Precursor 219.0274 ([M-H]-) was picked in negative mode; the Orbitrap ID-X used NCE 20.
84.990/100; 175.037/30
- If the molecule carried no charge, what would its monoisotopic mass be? 220.0347
- Formula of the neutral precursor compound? C9H7F3O3
- Inferred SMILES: O=C(O)Cc1cccc(OC(F)(F)F)c1
